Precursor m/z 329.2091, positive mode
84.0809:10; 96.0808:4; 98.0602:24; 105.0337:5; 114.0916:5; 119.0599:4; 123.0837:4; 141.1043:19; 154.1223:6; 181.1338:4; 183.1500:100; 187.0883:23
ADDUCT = [M+H]+
FORMULA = C17H24N6O
SMILES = CC1CC(N)CCN1C(=O)CCCn1nnc(-c2ccccc2)n1
INSTRUMENT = Bruker timsTOF Pro 2
COLLISION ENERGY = 40 eV
CCS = 175.9
